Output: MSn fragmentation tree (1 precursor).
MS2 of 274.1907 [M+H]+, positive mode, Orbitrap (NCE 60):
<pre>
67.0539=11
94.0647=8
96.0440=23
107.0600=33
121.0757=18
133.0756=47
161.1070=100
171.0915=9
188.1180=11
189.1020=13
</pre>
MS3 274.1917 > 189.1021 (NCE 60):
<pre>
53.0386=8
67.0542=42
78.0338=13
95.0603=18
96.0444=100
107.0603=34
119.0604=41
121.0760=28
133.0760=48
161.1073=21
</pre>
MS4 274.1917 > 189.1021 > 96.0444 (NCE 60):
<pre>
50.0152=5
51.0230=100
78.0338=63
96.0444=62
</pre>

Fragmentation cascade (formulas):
C16H24N3O+ -(C5H11N)-> C11H13N2O+ -(C6H7N)-> C5H6NO+
{"formula": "C16H23N3O", "smiles": "O=C(NC1CCCC1)C1CCCN(c2ccccn2)C1"}
